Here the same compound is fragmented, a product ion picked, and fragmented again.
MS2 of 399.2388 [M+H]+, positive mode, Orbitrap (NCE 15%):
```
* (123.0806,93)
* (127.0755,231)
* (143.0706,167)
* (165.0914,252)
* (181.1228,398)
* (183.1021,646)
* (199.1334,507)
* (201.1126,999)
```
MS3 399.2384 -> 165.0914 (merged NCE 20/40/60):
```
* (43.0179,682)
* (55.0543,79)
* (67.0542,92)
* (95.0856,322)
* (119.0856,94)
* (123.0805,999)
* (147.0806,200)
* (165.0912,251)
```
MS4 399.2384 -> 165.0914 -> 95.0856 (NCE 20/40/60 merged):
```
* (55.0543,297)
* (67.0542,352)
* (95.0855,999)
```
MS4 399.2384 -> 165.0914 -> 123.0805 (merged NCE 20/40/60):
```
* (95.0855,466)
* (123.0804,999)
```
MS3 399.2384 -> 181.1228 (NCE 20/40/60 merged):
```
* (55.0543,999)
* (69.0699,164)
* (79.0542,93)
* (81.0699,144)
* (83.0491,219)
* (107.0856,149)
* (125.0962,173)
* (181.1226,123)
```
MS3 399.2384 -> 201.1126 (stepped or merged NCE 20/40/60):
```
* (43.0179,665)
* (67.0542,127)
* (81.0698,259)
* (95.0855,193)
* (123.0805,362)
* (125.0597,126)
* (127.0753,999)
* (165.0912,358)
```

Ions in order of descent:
C21H35O7+ -(C11H22O5)-> C10H13O2+ -(C3H2O2)-> C7H11+
C21H35O7+ -(C11H22O5)-> C10H13O2+ -(C2H2O)-> C8H11O+
C21H35O7+ -(C10H18O5)-> C11H17O2+
C21H35O7+ -(C11H18O3)-> C10H17O4+
1. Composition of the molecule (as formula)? C21H34O7
2. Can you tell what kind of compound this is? Dicarboxylic acids and derivatives
3. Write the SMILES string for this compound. CCC(CC1CCC(C(C)C(=O)O)O1)OC(=O)C(C)C1CCC(CC(C)=O)O1
